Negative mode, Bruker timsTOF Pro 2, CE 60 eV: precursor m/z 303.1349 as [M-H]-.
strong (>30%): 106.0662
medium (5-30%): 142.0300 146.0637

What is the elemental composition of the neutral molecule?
C16H20N2O4
Which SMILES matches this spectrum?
Cc1cc(NC(=O)CN2CCCCCC2=O)cc(C(=O)O)c1
